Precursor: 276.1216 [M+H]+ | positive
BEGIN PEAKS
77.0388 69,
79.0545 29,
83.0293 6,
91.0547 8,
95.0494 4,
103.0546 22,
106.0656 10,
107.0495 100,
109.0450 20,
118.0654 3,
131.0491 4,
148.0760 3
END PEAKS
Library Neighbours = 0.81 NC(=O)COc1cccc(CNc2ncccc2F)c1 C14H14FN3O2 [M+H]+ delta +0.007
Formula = C13H16F3NO2
Smiles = CC(C)NC(=O)CCc1ccccc1OC(F)(F)F
Instrument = Bruker timsTOF Pro 2
Collision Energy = 60 eV
